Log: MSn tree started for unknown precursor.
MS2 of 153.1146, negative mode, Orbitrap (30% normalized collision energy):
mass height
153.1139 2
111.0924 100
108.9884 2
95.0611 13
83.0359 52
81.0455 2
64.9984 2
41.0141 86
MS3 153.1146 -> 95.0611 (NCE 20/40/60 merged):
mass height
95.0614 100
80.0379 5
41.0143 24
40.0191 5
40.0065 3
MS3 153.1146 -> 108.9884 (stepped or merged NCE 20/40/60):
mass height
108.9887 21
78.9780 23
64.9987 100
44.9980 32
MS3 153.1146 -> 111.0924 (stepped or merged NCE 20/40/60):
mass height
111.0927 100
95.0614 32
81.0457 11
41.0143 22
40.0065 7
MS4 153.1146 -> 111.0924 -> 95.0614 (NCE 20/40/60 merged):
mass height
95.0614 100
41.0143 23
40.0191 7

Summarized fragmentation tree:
C7H13N4- -(C2H6N2)-> C5H7N2-
C7H13N4- -(CH2N2)-> C6H11N2- -(CH4)-> C5H7N2-
{"adduct": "[M-H]-", "formula": "C7H14N4", "smiles": "CCC(C)(C)N=C(N)NC#N", "name": "Guancydine"}
